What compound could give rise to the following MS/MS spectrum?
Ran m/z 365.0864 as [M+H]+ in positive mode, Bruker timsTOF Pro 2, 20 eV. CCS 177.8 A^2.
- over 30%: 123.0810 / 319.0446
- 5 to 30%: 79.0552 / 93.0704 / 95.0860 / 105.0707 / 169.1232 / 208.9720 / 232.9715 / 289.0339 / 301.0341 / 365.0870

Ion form [M+H]+; neutral M computed as 365.0864 - 1.0073 = 364.0791.
Allowing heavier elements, C17H21BrN2O2 fits at +1.3 ppm (RDBE 8).
Major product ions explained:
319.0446 C15H16BrN2O+, loss of ethanol (C2H6O)
301.0341 C15H14BrN2+, loss of C2H8O2
289.0339 C14H14BrN2+, loss of C3H8O2
208.9720 C8H6BrN2+, loss of C9H16O2
169.1232 C10H17O2+, loss of C7H5BrN2
123.0810 C8H11O+, loss of C9H11BrN2O
95.0860 C7H11+, loss of C10H11BrN2O2
93.0704 C7H9+, loss of C10H13BrN2O2
79.0552 C6H7+, loss of C11H15BrN2O2
Here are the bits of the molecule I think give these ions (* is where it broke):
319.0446 *C1CC(Nc2ccc(Br)cc2C#N)C12CCOCC2
208.9720 *C(*)Nc1ccc(Br)cc1C#N
169.1232 *C1CC(OCC)C12CCOCC2
123.0810 *C1CC(*)C12CCOCC2
Output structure C1(Nc2ccc(Br)cc2C#N)CC(OCC)C12CCOCC2, formula C17H21BrN2O2.
